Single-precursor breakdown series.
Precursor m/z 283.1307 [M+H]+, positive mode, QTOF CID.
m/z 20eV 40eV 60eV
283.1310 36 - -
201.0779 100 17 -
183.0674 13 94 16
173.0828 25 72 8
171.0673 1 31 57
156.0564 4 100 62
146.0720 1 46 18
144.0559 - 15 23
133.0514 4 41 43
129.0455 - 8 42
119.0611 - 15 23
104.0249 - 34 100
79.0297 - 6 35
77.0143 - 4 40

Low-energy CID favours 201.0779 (C10H9N4O+), whereas high-energy CID favours 104.0249 (C5H2N3+).
{"fragments": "201.0779 C10H9N4O+; 173.0828 C9H9N4+; 171.0673 C9H7N4+; 156.0564 C9H6N3+; 146.0720 C8H8N3+; 144.0559 C8H6N3+; 133.0514 C6H5N4+; 129.0455 C8H5N2+", "formula": "C14H14N6O", "smiles": "N#Cc1nccnc1N1CCC(c2nc(C3CC3)no2)C1"}
